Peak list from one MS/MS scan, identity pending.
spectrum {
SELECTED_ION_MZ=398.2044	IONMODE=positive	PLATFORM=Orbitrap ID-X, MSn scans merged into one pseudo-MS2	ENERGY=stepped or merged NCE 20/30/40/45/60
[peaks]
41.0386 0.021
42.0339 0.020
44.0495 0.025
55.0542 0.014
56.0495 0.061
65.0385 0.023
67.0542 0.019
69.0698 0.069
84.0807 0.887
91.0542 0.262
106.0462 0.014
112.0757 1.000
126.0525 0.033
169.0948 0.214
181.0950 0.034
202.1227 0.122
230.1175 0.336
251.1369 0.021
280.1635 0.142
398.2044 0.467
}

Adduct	[M+H]+
Formula	C20H26F3N3O2
Smiles	O=C(Cc1ccccc1)N1CCCC(C(=O)N2CCN(CC(F)(F)F)CC2)C1
